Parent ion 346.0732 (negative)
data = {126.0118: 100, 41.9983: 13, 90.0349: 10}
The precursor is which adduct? [M+Cl]-
Provide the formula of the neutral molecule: C14H18ClN3O3
Annotated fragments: 126.0118 C6H5ClN-; 90.0349 C6H4N-; 41.9983 CNO-
Are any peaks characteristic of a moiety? 41.9983 = cyanate
Q: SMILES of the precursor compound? NC(=O)C1(O)CCCN(CC(=O)Nc2ccccc2Cl)C1
Instrument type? Orbitrap ID-X
Collision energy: NCE 60%
